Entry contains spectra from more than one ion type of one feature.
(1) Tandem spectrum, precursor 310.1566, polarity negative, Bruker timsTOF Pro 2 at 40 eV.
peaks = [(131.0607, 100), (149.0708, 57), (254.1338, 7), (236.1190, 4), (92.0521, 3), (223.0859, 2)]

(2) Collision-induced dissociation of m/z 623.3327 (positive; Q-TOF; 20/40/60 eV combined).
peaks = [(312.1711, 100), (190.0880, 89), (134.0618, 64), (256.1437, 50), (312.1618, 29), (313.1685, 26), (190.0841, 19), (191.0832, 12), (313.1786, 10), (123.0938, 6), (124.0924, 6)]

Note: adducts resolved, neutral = 311.1639 from 310.1566 as [M-H]-; 311.1627 from 623.3327 as [2M+H]+.
From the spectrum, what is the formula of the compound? C18H21N3O2
Fragment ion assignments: from the [M-H]- precursor, 236.1190 C15H14N3-; 149.0708 C8H9N2O-; 131.0607 C8H7N2-
Resolved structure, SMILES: CCC(=O)N(C)c1ccccc1C(=O)NCc1ccncc1C
Compound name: 2-(N-methylpropanamido)-N-[(3-methylpyridin-4-yl)methyl]benzamide
